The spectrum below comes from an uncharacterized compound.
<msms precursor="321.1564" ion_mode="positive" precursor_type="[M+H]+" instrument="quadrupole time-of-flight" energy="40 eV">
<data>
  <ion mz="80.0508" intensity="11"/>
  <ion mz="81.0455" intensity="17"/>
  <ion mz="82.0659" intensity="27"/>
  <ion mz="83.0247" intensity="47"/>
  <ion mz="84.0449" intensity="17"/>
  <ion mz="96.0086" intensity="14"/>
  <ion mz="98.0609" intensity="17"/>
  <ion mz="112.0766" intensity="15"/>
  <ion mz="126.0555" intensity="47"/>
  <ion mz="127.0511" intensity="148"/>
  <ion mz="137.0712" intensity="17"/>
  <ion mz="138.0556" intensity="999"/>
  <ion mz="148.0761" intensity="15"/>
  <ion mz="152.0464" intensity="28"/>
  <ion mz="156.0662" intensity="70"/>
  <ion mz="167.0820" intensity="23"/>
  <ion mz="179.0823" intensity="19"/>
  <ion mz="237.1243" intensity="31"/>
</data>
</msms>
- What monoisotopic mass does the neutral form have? 320.1485
- Which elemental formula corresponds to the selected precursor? C15H21N4O4+
- Note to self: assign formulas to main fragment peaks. 237.1243 C12H17N2O3+, 138.0556 C7H8NO2+, 127.0511 C5H7N2O2+, 126.0555 C6H8NO2+, 83.0247 C3H3N2O+
- What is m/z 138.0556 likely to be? C7H8NO2+
- Which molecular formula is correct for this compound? C15H20N4O4
- What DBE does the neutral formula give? 8
- Compound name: (2R,6R)-2-methyl-6-(3-methyl-1,2,4-oxadiazol-5-yl)-4-(5-propyl-1,2-oxazole-3-carbonyl)morpholine
- Elucidated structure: CCCc1cc(C(=O)N2CC(C)OC(c3nc(C)no3)C2)no1
